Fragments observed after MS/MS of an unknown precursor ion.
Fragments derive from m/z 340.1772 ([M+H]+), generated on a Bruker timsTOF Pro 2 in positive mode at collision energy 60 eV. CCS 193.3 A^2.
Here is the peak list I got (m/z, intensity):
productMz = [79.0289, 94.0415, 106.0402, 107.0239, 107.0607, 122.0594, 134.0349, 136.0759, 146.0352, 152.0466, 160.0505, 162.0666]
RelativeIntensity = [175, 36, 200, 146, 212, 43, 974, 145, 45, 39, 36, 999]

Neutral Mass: 339.1695
Precursor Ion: C18H22N5O2+
Fragments: 162.0666 C8H8N3O+, 134.0349 C6H4N3O+, 107.0607 C6H7N2+, 106.0402 C5H4N3+, 79.0289 C4H3N2+
Formula: C18H21N5O2
Rdbe: 11
Groups: phenol, aniline nitrogen, urea, benzene ring, piperazine, pyrimidine
Smiles: C1(c2ncc(NC(=O)N3CCN(c4ccc(O)cc4)CC3)cn2)CC1
Name: N-(2-cyclopropylpyrimidin-5-yl)-4-(4-hydroxyphenyl)piperazine-1-carboxamide
